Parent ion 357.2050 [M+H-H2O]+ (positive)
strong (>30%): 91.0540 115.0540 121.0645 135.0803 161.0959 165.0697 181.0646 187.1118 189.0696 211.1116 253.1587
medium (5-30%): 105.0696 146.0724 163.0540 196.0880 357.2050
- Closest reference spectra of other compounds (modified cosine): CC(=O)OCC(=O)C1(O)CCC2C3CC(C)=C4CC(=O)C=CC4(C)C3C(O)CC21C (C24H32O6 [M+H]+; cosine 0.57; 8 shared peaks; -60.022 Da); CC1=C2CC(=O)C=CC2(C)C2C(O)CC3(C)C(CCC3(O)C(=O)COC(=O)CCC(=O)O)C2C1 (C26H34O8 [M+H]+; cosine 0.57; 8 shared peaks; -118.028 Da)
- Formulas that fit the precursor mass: C22H30O5 (-2.8 ppm), C18H26F4N4 (-2.9 ppm), C20H29F3O3 (+3.8 ppm); 27 CHNOPSFCl formulas within 5 ppm
- Formula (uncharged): C22H30O5
- Determine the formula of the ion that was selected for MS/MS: C22H29O4+
- What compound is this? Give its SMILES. CC1CC2C(C(O)CC3(C)C2CCC3(O)C(=O)CO)C2(C)C=CC(=O)C=C12
- Molecule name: methylprednisolone
- Which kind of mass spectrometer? Orbitrap ID-X, MSn scans merged into one pseudo-MS2
- CE: merged NCE 20/30/40/60
